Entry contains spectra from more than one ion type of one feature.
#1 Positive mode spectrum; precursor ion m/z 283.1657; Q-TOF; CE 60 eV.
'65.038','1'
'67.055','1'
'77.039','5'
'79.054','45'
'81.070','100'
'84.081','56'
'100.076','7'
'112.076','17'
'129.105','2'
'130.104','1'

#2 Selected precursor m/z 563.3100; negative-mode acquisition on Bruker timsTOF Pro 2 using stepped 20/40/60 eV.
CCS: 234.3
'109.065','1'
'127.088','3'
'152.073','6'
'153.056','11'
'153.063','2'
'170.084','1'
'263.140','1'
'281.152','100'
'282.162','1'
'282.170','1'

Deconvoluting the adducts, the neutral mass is 282.1584 from 283.1657 as [M+H]+, 282.1586 from 563.3100 as [2M-H]-.
Question: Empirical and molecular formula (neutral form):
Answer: C14H22N2O4
Question: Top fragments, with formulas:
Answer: from the [2M-H]- precursor, 281.152 C14H21N2O4-, 153.056 C8H9O3-, 152.073 C8H10NO2-, 127.088 C6H11N2O-
Question: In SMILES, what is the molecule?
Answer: O=C(N)C1CCCN(C(=O)C2CCCC(C(=O)O)C2)C1
Question: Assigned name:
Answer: 3-(3-carbamoylpiperidine-1-carbonyl)cyclohexane-1-carboxylic acid
